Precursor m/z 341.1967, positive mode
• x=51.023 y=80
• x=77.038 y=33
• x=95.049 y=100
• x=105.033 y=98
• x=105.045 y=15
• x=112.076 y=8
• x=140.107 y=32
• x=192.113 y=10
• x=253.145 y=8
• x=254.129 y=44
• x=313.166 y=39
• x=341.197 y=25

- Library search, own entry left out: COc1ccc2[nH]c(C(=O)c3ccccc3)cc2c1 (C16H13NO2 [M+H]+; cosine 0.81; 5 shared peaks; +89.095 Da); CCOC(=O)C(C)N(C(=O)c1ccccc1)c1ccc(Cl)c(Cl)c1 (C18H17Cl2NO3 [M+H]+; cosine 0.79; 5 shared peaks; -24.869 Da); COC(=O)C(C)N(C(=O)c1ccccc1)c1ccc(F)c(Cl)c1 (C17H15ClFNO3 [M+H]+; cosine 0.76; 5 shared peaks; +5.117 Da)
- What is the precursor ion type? [M+H]+
- MONOISOTOPIC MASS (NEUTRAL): 340.1899
- Possible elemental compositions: C19H32OS2 (-0.1 ppm), C19H24N4O2 (-1.5 ppm), C18H28O6 (+2.5 ppm); 20 CHNOPSFCl formulas within 5 ppm
- Which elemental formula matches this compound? C19H24N4O2
- Identify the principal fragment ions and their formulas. 313.166 C17H21N4O2+, 254.129 C15H16N3O+, 105.033 C7H5O+, 95.049 C6H7O+, 51.023 C4H3+
- Translate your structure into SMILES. O=C(Nc1cn[nH]c1C1CCCN(C2CCOC2)C1)c1ccccc1
- Instrument: Orbitrap ID-X, MSn scans merged into one pseudo-MS2
- Which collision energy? stepped or merged NCE 20/40/45/60
